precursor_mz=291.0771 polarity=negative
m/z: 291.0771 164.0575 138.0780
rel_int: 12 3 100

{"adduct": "[M-H]-", "formula": "C12H13ClN6O", "precursor_ion": "C12H12ClN6O-", "fragments": "138.0780 C5H8N5-", "groups": "urea; benzene ring; aryl chloride", "smiles": "c1cc(Cl)cc(NC(=O)NC2(c3nn[nH]n3)CCC2)c1", "instrument": "Orbitrap ID-X", "collision_energy": "NCE 15%"}
